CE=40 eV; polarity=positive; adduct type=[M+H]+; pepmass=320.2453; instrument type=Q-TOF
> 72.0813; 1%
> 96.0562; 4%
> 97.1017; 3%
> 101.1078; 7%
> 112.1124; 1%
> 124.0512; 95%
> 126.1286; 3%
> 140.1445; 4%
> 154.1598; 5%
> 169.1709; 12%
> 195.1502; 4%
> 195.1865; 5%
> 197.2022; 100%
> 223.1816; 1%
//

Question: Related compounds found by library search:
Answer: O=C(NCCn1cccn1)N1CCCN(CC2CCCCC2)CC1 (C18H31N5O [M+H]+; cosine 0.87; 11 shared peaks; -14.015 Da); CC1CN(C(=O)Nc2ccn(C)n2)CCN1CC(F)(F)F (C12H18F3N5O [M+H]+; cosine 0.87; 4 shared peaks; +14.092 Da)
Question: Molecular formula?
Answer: C17H29N5O
Question: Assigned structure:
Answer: C1CCCC(CN2CCCN(C(=O)Nc3ccn(C)n3)CC2)C1
